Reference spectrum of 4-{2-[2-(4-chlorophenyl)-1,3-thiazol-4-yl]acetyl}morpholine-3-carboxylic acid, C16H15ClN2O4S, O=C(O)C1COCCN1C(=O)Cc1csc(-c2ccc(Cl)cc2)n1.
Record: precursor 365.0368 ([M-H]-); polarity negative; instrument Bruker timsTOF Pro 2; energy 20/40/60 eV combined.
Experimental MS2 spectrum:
# Intense, >30%
130.0504; 207.9989; 321.0466
# Moderate, 5-30%
233.9781; 251.9890; 365.0359
# Faint, <5%
68.9801; 96.9752; 184.0441
